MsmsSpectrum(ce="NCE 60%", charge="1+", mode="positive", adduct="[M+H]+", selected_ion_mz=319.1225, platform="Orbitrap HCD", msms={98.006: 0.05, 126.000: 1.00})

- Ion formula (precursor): C15H19N4O2S+
- Interpret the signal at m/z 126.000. C5H4NOS+
- Determine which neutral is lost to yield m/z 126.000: C10H15N3O
- What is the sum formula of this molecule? C15H18N4O2S
- Double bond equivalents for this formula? 9
- Key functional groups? amide; piperidine; thiazole; pyrimidine
- Top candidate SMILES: Cc1ncsc1C(=O)N1CCCC(COc2ncccn2)C1
